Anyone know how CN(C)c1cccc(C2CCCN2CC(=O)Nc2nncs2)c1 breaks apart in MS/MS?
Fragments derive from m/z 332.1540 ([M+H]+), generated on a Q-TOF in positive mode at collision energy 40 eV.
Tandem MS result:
mz;height;label
102.013;7;C2H4N3S+
114.012;4;C3H4N3S+
118.066;2;C8H8N+
121.089;3;C8H11N+
129.070;3;C10H9+
130.074;4;
132.081;7;C9H10N+
134.097;47;C9H12N+
144.081;13;C10H10N+
146.097;4;C10H12N+
148.113;6;C10H14N+
157.089;4;C11H11N+
158.097;14;C11H12N+
159.105;44;C11H13N+
162.128;3;C11H16N+
171.105;20;C12H13N+
172.112;12;C12H14N+
174.129;100;C12H16N+
186.129;91;C13H16N+
203.155;34;C13H19N2+
Collision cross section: 179.4
